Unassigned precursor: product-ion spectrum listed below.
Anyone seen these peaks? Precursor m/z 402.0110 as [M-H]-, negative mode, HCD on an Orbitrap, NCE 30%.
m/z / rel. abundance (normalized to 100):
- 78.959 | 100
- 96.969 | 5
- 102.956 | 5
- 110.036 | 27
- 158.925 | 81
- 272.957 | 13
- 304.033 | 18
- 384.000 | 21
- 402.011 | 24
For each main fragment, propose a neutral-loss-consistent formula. 384.000 C9H12N3O10P2-; 304.033 C9H11N3O7P-; 272.957 C5H7O9P2-; 158.925 HO6P2-; 110.036 C4H4N3O-; 96.969 H2O4P-; 78.959 O3P-. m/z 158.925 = HO6P2-. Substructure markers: 96.969 = dihydrogen phosphate; 78.959 = metaphosphate. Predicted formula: C9H15N3O11P2. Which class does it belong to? Pyrimidine nucleotides / Pyrimidine ribonucleotides. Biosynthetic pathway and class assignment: Carbohydrates > Nucleosides. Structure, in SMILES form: Nc1ccn(C2OC(COP(=O)(O)OP(=O)(O)O)C(O)C2O)c(=O)n1. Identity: Cytidine 5'-diphosphate. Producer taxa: Homo sapiens.
